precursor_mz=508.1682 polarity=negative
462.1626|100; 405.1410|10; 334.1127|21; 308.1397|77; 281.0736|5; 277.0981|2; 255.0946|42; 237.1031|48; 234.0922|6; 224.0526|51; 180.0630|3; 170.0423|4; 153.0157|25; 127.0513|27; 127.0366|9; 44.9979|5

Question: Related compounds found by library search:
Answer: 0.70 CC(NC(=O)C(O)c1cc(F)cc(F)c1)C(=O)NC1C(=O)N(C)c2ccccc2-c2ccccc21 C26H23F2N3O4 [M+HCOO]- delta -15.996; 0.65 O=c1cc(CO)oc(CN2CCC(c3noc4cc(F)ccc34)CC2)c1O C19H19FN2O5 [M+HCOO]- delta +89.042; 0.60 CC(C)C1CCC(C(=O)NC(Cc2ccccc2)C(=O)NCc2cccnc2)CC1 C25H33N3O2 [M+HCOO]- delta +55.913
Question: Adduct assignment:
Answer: [M+HCOO]-
Question: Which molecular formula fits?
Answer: C26H23F2N3O3
Question: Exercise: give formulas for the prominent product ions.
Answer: 462.1626 C26H22F2N3O3-; 308.1397 C18H18N3O2-; 255.0946 C12H13F2N2O2-; 237.1031 C15H13N2O-; 224.0526 C11H8F2NO2-; 153.0157 C8H3F2O-; 127.0513 C5H7N2O2-; 127.0366 C7H5F2-
Question: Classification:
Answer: Amino acids, peptides, and analogues
Question: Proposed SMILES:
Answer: CC(NC(=O)Cc1cc(F)cc(F)c1)C(=O)NC1C(=O)N(C)c2ccccc2-c2ccccc21
Question: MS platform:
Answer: Orbitrap ID-X
Question: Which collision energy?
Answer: 20% (normalized)
